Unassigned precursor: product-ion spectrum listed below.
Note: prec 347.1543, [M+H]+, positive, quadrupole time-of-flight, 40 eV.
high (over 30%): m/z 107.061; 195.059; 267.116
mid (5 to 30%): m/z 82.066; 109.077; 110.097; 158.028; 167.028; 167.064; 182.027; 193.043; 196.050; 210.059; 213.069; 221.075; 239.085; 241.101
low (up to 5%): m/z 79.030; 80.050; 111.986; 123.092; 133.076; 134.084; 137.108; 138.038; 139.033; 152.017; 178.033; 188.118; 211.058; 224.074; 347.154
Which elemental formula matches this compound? C17H22N4O2S. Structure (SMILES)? c1sc(C2CCN(C(C)c3cnccn3)CC2)nc1C(=O)OCC.
